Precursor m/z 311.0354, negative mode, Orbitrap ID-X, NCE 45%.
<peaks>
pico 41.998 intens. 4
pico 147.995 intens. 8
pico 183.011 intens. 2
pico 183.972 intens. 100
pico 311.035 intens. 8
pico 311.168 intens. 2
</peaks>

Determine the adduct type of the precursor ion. [M-H]-. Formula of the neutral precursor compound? C14H14Cl2N2O2. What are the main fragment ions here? 183.972 C8H4Cl2N-; 147.995 C8H3ClN-; 41.998 CNO-. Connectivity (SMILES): c1c(C(=O)NC2(C)CCOC2)[nH]c2ccc(Cl)c(Cl)c12.
